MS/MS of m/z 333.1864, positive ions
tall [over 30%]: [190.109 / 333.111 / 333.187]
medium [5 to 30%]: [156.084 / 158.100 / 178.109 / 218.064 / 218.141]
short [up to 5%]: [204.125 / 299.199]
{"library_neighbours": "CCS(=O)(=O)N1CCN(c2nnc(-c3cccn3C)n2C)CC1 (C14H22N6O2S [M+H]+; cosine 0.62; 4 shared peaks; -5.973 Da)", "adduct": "[M+H]+", "neutral_mass": "332.1783", "formula": "C16H24N6S", "precursor_ion": "C16H25N6S+", "instrument": "Orbitrap ID-X", "collision_energy": "20% (normalized)"}
